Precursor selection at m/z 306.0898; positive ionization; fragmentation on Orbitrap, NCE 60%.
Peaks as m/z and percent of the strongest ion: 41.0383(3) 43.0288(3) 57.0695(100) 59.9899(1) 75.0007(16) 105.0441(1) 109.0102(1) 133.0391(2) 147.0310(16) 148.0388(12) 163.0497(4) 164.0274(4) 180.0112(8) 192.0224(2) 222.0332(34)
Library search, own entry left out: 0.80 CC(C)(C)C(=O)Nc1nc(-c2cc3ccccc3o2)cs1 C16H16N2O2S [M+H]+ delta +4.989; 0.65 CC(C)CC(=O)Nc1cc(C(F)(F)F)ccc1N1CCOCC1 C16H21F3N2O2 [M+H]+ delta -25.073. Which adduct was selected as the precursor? [M+H]+. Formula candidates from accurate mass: C16H16ClNO3 (+2.1 ppm), C14H15N3O3S (-2.9 ppm), C9H18F2NO6P (-4.8 ppm); 25 CHNOPSFCl formulas within 5 ppm. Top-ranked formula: C14H15N3O3S. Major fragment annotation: 222.0332 C9H8N3O2S+, 164.0274 C7H6N3S+, 57.0695 C4H9+. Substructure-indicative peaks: 57.0695 = butyl cation. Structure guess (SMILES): s1c(NC(=O)C(C)(C)C)nnc1-c1ccc2c(c1)OCO2.
